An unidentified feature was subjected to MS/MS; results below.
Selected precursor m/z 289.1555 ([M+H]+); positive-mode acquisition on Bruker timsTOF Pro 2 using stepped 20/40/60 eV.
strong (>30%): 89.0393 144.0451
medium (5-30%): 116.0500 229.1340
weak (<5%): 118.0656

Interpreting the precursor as [M+H]+ gives M = 289.1555 - 1.0073, i.e. 288.1482 Da.
21 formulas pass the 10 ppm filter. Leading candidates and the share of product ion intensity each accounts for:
C7H22FN6O3P +2.5 ppm, 68%
C16H20N2O3 +2.9 ppm, 100%
C14H17FN6 -5.7 ppm, 100%
C14H17FN6 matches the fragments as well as C16H20N2O3; still, the formula is C16H20N2O3 (+2.9 ppm, RDBE 8).
Main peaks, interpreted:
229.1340 C14H17N2O+, loss of C2H4O2
144.0451 C9H6NO+, loss of C7H15NO2
116.0500 C8H6N+, loss of C8H15NO3
The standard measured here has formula C16H20N2O3 and structure c1ccc2[nH]c(C(=O)NC(CC(C)C)C(=O)OC)cc2c1.
Heads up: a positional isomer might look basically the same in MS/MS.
